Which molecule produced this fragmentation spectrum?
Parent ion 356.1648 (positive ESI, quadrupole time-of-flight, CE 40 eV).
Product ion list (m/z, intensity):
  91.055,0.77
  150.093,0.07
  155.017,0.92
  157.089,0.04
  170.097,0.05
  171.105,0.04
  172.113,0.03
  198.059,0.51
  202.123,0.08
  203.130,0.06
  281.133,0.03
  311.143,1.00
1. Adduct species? [M+H]+
2. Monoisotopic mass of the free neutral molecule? 355.1566
3. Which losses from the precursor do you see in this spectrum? CH3NO (formamide (or NH3 + CO)) to 311.143
4. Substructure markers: 91.055 = benzyl/tropylium
5. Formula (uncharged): C16H25N3O4S
6. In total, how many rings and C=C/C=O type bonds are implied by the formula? 6
7. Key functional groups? amide, methoxy, tertiary amine, sulfonamide, benzene ring, pyrrolidine
8. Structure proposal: COCC1(C(N)=O)CCCN1Cc1cccc(S(=O)(=O)N(C)C)c1
9. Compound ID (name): 1-{[3-(dimethylsulfamoyl)phenyl]methyl}-2-(methoxymethyl)pyrrolidine-2-carboxamide
